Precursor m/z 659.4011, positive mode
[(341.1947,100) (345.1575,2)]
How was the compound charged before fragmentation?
[2M+Na]+
What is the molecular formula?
C17H26N4O2
Proposed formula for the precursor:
C34H52N8NaO4+
Peak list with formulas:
341.1947 C17H26N4NaO2+
Instrument:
Bruker timsTOF Pro 2
Which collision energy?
40 eV
CCS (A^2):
257.4
